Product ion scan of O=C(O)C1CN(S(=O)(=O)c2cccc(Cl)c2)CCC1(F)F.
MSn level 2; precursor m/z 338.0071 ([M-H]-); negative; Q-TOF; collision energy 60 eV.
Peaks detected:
[189.973 <15>  174.963 <100>  151.991 <4>  126.995 <9>  126.011 <13>  111.001 <83>  80.050 <2>  78.034 <2>]
